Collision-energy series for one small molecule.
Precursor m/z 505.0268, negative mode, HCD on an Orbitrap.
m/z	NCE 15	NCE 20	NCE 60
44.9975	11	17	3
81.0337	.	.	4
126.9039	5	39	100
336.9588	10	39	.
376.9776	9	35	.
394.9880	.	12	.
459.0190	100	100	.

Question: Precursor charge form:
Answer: [M+HCOO]-
Question: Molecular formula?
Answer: C20H17IN2O3
Question: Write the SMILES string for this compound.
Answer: c1(I)ccc2c(c1)C(=O)N(c1ccc(OC)cc1)C(c1ccc(C)o1)N2
